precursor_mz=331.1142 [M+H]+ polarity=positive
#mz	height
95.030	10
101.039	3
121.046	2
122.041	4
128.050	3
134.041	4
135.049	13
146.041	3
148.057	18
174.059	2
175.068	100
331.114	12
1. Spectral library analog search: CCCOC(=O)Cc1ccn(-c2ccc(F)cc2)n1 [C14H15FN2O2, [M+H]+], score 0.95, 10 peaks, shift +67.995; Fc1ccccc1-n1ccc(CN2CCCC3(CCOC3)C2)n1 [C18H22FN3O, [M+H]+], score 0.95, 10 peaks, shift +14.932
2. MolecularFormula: C15H15FN6S
3. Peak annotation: 175.068 C10H8FN2+, 95.030 C6H4F+
4. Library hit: 5-({[1-(4-fluorophenyl)-1H-pyrazol-3-yl]methyl}sulfanyl)-4-(prop-2-en-1-yl)-4H-1,2,4-triazol-3-amine
5. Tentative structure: C=CCn1c(N)nnc1SCc1ccn(-c2ccc(F)cc2)n1
6. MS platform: Bruker timsTOF Pro 2
7. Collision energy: 20/40/60 eV combined
8. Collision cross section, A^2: 175.6
